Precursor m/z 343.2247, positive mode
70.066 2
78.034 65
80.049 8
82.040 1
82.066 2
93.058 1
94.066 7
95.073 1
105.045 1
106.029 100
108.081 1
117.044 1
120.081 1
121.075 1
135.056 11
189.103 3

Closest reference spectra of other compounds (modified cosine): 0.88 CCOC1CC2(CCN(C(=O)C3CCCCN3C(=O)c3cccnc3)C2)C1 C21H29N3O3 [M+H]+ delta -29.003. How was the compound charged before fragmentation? [M+H]+. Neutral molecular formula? C18H26N6O. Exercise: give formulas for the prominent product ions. 135.056 C7H7N2O+, 106.029 C6H4NO+, 78.034 C5H4N+. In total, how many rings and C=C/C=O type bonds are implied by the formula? 9. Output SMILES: CC(C)(C)n1cc(CNC2CCN(C(=O)c3ccncc3)CC2)nn1. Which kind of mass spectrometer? Bruker timsTOF Pro 2. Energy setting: 60 eV. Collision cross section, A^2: 187.2.
